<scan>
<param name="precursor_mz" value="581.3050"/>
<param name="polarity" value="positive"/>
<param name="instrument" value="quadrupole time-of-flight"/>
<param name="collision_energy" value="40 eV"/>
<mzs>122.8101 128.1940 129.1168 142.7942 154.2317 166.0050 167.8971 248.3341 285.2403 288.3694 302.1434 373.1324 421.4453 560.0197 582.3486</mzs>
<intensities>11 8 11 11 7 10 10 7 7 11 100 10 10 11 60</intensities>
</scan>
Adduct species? [2M+Na]+
Which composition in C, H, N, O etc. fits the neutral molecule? C14H21N3O3
Identify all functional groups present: amide; alcohol; pyrazole
SMILES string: O=C(NCCC1(O)CCCOC1)c1cnn(C2CC2)c1
